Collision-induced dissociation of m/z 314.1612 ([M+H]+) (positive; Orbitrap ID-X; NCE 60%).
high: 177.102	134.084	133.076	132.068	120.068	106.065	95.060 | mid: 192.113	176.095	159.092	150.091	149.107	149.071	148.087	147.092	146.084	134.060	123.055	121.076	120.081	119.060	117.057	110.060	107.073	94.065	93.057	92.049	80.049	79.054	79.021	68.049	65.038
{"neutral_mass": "313.1539", "formula": "C16H19N5O2", "smiles": "Cc1cc(C(=O)NCc2cccc(N3CCOCC3)n2)cnn1"}
